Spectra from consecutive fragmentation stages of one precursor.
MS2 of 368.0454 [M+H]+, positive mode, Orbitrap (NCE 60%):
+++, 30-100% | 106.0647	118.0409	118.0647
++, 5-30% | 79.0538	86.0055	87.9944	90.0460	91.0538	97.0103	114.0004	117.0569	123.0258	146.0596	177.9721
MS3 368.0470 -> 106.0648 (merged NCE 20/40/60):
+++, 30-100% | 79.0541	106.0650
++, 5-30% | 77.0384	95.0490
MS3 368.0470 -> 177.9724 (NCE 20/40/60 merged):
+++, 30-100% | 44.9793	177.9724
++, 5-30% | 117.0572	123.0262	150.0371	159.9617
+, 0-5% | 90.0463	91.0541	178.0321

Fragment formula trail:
C15H15ClN3O4S+ -(C8H7ClN2O4S)-> C7H8N+
C15H15ClN3O4S+ -(C10H10N2O2)-> C5H5ClNO2S+
FORMULA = C15H14ClN3O4S
CLASS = Organic acids and derivatives > Carboxylic acids and derivatives > Amino acids, peptides, and analogues
SMILES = NC(C(=O)NC1C(=O)N2C(C(=O)O)=C(Cl)CSC12)c1ccccc1
NAME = cefaclor
